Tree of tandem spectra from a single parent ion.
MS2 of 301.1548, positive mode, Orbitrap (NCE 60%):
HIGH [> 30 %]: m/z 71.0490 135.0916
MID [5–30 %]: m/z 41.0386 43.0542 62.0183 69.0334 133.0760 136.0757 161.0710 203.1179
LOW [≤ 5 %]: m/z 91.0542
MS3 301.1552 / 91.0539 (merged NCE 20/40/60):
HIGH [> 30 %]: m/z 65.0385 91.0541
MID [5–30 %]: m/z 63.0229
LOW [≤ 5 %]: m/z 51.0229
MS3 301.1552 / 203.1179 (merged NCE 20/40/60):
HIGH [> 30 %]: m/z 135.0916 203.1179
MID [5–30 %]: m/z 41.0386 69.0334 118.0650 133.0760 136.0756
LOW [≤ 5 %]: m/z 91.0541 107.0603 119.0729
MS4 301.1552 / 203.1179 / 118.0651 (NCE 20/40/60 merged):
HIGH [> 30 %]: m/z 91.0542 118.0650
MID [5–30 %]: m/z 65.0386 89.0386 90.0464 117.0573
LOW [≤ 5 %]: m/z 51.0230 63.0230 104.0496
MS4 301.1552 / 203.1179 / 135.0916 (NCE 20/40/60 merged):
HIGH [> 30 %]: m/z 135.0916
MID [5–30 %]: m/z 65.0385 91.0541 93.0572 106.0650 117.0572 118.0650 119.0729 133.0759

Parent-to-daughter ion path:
C17H21N2O3+, minus C10H14N2O3 gives C7H7+
C17H21N2O3+, minus C5H6O2 gives C12H15N2O+, minus C4H7NO gives C8H8N+
C17H21N2O3+, minus C5H6O2 gives C12H15N2O+, minus C4H4O gives C8H11N2+
Q: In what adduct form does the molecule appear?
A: [M+H]+
Q: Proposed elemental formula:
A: C17H20N2O3
Q: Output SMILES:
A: O=C(Nc1ccc2c(c1)N(C(=O)C1CCCO1)CC2)C1CC1
